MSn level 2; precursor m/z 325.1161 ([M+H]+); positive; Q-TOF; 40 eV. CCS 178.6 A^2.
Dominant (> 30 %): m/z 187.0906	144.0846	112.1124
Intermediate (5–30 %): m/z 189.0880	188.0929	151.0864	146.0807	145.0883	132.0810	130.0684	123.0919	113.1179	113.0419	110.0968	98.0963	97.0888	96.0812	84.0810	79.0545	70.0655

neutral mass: 324.1079
precursor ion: C14H21N4OS2+
fragments: 144.0846 C7H14NS+; 112.1124 C7H14N+; 110.0968 C7H12N+; 98.0963 C6H12N+; 97.0888 C6H11N+
diagnostic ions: 84.0810 = tetrahydropyridinium (piperidine type)
formula: C14H20N4OS2
rdbe: 7
groups: tertiary amine, thioether, piperidine, thiazole
name: 3-({[5-(2,4-dimethyl-1,3-thiazol-5-yl)-1,3,4-oxadiazol-2-yl]sulfanyl}methyl)-1-methylpiperidine
smiles: Cc1nc(C)c(-c2nnc(SCC3CCCN(C)C3)o2)s1
